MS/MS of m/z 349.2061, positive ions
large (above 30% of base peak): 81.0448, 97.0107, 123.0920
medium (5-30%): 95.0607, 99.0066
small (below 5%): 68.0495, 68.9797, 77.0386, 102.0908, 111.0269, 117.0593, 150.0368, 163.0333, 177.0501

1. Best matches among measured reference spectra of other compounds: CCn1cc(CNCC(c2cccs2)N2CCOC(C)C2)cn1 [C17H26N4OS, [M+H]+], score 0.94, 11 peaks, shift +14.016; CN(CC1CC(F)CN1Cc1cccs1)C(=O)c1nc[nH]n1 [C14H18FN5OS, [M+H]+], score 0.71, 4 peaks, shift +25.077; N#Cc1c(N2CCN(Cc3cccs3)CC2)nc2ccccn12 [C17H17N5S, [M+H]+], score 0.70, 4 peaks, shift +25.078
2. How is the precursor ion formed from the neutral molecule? [M+H]+
3. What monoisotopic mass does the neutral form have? 348.1984
4. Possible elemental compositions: C18H28N4OS (+1.3 ppm), C15H29FN4O2S (-2.0 ppm), C17H33ClN2OS (-4.0 ppm), C17H32O5S (+5.1 ppm), C9H27F2N8O2P (+7.3 ppm); 31 CHNOPSFCl formulas within 10 ppm
5. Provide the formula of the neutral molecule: C18H28N4OS
6. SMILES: CCCn1cc(CNCC(c2cccs2)N2CCOC(C)C2)cn1
7. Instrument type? Bruker timsTOF Pro 2
8. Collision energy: 60 eV
9. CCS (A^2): 181.4
